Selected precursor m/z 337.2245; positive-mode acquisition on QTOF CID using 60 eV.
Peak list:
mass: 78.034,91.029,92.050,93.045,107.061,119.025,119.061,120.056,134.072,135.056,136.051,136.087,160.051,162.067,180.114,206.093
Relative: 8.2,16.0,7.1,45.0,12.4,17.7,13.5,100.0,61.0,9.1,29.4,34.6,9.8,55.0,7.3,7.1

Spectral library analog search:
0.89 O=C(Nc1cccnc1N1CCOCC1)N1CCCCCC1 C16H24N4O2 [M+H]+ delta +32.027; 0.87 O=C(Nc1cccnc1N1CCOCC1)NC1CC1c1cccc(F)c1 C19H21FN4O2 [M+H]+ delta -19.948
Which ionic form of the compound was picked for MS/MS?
[M+H]+
What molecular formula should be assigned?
C17H28N4O3
Report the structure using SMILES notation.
CCOCC(NC(=O)Nc1cccnc1N1CCOCC1)C(C)C
